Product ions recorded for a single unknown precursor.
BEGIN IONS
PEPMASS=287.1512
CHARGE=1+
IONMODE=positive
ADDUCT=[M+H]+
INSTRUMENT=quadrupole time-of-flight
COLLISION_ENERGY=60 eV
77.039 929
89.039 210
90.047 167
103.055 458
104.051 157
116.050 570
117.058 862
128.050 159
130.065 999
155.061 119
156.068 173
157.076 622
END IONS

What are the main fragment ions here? 157.076 C10H9N2+, 156.068 C10H8N2+, 155.061 C10H7N2+, 128.050 C9H6N+, 77.039 C6H5+. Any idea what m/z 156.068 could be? C10H8N2+. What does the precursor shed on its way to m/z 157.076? C5H10N2O2. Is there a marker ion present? 77.039 = phenyl. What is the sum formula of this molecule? C15H18N4O2. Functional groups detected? amide; tertiary amine; benzene ring; morpholine; pyrazole. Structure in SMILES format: NC(=O)C1CN(Cc2ccn(-c3ccccc3)n2)CCO1.
